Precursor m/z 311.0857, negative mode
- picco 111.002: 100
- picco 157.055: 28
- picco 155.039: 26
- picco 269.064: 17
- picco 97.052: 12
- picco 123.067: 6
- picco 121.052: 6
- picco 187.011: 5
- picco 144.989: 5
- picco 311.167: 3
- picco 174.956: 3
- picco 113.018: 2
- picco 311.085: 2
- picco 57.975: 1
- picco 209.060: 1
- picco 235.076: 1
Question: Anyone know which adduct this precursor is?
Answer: [M-H]-
Question: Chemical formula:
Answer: C10H16N8S2
Question: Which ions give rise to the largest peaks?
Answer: 157.055 C5H9N4S-, 155.039 C5H7N4S-, 111.002 C4H3N2S-
Question: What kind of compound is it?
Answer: Thiazoles
Question: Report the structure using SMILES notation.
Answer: CN=C(NC#N)NCCSCc1csc(N=C(N)N)n1
Question: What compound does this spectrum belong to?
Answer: Tiotidine
Question: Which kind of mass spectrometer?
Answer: Orbitrap ID-X
Question: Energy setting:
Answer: 20% (normalized)
